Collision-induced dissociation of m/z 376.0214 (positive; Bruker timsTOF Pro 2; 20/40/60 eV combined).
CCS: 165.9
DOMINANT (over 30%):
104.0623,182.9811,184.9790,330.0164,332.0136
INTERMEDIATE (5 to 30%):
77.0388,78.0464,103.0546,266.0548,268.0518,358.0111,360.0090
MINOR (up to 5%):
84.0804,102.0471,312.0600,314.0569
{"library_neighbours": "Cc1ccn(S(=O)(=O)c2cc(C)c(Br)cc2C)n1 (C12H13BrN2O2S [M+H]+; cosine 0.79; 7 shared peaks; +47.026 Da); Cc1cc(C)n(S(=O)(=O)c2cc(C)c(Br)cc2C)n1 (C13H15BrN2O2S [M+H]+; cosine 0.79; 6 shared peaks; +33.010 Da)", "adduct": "[M+H]+", "formula": "C14H18BrNO4S", "fragments": "330.0164 C13H17BrNO2S+, 182.9811 C8H8Br+, 104.0623 C8H8+", "neutral_losses": "CH2O2 (formic acid (or H2O + CO)) to 330.0164", "diagnostic_ions": "77.0388 = phenyl", "smiles": "O=C(O)C1CCCN(S(=O)(=O)CCc2ccccc2Br)C1"}
